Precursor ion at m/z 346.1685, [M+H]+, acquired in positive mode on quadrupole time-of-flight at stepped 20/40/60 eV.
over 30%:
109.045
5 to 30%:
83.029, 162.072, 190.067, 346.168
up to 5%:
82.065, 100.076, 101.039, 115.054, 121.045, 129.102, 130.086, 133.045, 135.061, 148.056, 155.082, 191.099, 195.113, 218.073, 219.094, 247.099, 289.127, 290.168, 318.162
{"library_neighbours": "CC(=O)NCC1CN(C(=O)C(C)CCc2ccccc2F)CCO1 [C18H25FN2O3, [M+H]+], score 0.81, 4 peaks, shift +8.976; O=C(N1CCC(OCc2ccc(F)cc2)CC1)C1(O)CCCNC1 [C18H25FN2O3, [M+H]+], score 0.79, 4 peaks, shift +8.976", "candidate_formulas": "C17H20FN5O2 (+3.2 ppm), C17H29ClNO2P (-3.5 ppm), C17H28FNOS2 (+4.6 ppm), C12H21ClFN9 (+5.7 ppm); 47 CHNOPSFCl formulas within 10 ppm", "formula": "C17H20FN5O2", "groups": "amide; benzene ring; aryl fluoride", "smiles": "CCNC(=O)C1CN(C(=O)c2nnn(Cc3ccc(F)cc3)c2C)C1"}
